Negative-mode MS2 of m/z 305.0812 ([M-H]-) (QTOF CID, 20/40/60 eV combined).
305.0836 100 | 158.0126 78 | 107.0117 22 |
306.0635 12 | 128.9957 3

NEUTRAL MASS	306.0884
CANDIDATE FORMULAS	C14H15ClN4O2 (+0.4 ppm), C13H20Cl2N2O2 (-5.6 ppm), C7H17F3N6S2 (-7.7 ppm); 66 CHNOPSFCl formulas within 10 ppm
FORMULA	C14H15ClN4O2
SMILES	CNC(=O)c1cccc(CNc2nc(OC)ncc2Cl)c1
NAME	3-{[(5-chloro-2-methoxypyrimidin-4-yl)amino]methyl}-N-methylbenzamide
